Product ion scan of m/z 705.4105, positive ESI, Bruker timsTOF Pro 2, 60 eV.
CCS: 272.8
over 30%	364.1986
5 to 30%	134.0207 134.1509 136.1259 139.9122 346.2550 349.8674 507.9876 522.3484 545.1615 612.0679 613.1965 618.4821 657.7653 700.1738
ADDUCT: [2M+Na]+
FORMULA: C20H27N3O2
PRECURSOR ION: C40H54N6NaO4+
SMILES: CN(C(=O)CCc1nc2ccccc2c(=O)[nH]1)C1CCCCCCC1
